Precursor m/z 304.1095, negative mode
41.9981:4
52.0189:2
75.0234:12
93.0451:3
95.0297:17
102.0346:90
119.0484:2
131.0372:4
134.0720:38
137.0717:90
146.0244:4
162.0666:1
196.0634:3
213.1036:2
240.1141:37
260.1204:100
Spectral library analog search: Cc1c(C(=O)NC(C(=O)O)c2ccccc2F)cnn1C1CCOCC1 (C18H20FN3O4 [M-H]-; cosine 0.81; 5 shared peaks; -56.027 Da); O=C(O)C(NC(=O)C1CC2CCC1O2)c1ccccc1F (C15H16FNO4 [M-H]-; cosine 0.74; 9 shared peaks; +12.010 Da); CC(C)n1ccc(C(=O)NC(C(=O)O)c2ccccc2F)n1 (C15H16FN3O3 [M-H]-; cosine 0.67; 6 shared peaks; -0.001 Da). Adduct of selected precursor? [M-H]-. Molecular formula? C15H16FN3O3. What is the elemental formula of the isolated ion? C15H15FN3O3-. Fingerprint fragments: 41.9981 = cyanate. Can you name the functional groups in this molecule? carboxylic acid; amide; benzene ring; pyrazole; aryl fluoride. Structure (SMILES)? Cc1nn(C)c(C)c1C(=O)NC(C(=O)O)c1ccccc1F. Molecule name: 2-(2-fluorophenyl)-2-[(1,3,5-trimethyl-1H-pyrazol-4-yl)formamido]acetic acid. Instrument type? Orbitrap ID-X. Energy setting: stepped or merged NCE 15/20/60.
